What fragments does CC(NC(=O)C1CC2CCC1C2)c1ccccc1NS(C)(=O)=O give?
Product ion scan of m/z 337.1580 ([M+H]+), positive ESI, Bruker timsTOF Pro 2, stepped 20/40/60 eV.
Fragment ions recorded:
119.0736 999 C8H9N+
198.0591 590 C9H12NO2S+
95.0863 383 C7H11+
118.0659 239 C8H8N+
215.0852 186
337.1591 161 C17H25N2O3S+
140.1078 102 C8H14NO+
123.0810 90 C8H11O+
91.0549 59 C7H7+
104.0499 22 C7H6N+
Collision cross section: 178.2
